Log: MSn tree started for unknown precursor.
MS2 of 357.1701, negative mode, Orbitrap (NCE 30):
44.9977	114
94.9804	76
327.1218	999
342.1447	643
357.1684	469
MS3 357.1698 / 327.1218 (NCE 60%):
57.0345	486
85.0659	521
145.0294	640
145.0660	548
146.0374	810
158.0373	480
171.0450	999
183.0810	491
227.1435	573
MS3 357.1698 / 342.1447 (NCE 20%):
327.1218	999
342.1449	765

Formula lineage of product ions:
C21H25O5-, minus C2H6 gives C19H19O5-
C21H25O5-, minus CH3 gives C20H22O5-
Adduct	[M-H]-
Formula	C21H26O5
Class	Cyclic diarylheptanoids
Np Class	Shikimates and Phenylpropanoids > Diarylheptanoids > Biaryl type diarylheptanoids
Name	Myricanol
Smiles	COc1c2cc(c(O)c1OC)CCCCC(O)CCc1ccc(O)c-2c1
Main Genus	Morella
